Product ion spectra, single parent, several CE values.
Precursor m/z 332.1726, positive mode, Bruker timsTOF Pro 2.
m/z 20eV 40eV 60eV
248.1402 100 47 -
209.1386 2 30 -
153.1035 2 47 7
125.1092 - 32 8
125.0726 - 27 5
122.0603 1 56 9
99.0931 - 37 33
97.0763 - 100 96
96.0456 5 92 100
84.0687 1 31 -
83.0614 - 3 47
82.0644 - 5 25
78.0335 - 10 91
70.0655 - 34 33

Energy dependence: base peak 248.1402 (C13H18N3O2+) at low CE -> 96.0456 (C5H6NO+) at high CE.
Q: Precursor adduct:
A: [M+H]+
Q: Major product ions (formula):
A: 248.1402 C13H18N3O2+, 153.1035 C8H13N2O+, 125.1092 C7H13N2+, 125.0726 C6H9N2O+, 122.0603 C7H8NO+, 99.0931 C5H11N2+, 97.0763 C5H9N2+, 96.0456 C5H6NO+
Q: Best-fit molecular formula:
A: C16H21N5O3
Q: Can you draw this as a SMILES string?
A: Cc1nc(CN2CCN(C(=O)C(C)Oc3cccnc3)CC2)no1
Q: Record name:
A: 1-{4-[(5-methyl-1,2,4-oxadiazol-3-yl)methyl]piperazin-1-yl}-2-(pyridin-3-yloxy)propan-1-one
